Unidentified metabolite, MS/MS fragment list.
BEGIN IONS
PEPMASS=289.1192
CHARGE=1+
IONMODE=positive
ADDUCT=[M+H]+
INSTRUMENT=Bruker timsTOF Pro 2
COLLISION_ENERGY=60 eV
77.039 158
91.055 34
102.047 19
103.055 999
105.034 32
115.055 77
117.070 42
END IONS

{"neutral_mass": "288.1110", "precursor_ion": "C15H17N2O4+", "fragments": "77.039 C6H5+", "diagnostic_ions": "77.039 = phenyl", "formula": "C15H16N2O4", "rdbe": "9", "groups": "carboxylic acid; amide; benzene ring", "smiles": "Cc1nc(CCC(=O)NCC(=O)O)oc1-c1ccccc1"}
